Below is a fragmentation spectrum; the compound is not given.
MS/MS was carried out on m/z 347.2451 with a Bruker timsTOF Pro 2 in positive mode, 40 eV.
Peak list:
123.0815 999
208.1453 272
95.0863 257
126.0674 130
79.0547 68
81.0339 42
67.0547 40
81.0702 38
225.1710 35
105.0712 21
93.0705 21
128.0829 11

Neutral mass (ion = [M+H]+): 347.2451 - 1.0073 = 346.2378 Da.
Mass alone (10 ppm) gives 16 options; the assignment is C19H30N4O2, error +2.7 ppm, RDBE 7.
Going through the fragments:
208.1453 C11H18N3O+, loss of C8H13NO
126.0674 C5H8N3O+, loss of C14H23NO
123.0815 C8H11O+, loss of C11H20N4O
95.0863 C7H11+, loss of C12H20N4O2
79.0547 C6H7+, loss of C13H24N4O2
What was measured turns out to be Cn1nc(CC2CCCCC2NC(=O)C=C2CCCCC2)n(C)c1=O, i.e. C19H30N4O2.
